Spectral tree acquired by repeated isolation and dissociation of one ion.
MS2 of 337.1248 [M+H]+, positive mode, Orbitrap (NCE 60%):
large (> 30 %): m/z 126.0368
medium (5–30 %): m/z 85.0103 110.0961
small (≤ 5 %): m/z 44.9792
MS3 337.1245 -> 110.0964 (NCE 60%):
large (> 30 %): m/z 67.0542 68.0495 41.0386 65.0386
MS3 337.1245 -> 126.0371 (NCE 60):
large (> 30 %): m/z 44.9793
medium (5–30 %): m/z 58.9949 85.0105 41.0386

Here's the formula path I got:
C16H22ClN4S+ -(C9H10ClN3S)-> C7H12N+
C16H22ClN4S+ -(C10H14ClN3)-> C6H8NS+
1. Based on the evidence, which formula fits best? C16H21ClN4S
2. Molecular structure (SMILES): Cc1nc(C)c(CN2C3CCC2CC(n2cc(Cl)cn2)C3)s1
